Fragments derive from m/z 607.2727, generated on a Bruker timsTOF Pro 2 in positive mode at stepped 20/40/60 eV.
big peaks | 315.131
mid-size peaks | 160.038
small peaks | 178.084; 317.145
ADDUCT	[2M+Na]+
FORMULA	C15H20N2O4
FRAGMENTS	315.131 C15H20N2NaO4+, 178.084 C8H13NNaO2+, 160.038 C7H7NNaO2+
SMILES	Cc1cccc(C(=O)N(CCC(=O)O)C2CCOCC2)n1
NAME	3-[1-(6-methylpyridin-2-yl)-N-(oxan-4-yl)formamido]propanoic acid
